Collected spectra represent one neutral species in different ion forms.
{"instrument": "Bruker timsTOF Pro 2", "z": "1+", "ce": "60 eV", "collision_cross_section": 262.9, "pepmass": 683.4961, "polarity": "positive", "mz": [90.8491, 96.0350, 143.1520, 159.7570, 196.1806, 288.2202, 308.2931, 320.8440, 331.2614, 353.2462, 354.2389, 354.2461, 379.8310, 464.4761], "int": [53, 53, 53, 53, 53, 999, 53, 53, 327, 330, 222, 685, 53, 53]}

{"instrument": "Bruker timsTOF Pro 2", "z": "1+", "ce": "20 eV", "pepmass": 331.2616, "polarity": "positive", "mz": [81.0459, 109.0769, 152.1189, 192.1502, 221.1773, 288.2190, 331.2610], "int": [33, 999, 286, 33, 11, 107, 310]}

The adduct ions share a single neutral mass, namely 330.2534 from 683.4961 as [2M+Na]+; 330.2543 from 331.2616 as [M+H]+.
1. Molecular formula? C18H30N6
2. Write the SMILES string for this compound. CCn1cc(CN(C)CC2CCCN(C)C2c2ccnn2C)cn1
